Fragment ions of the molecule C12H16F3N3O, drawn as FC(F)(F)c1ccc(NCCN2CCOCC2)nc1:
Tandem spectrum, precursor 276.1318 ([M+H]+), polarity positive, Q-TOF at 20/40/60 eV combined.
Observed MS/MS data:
114.092 [3] C6H12NO+
126.015 [5] C6H2F2N+
146.022 [14] C6H3F3N+
162.053 [6]
163.049 [4] C6H6F3N2+
189.065 [100] C8H8F3N2+
276.133 [13] C12H17F3N3O+
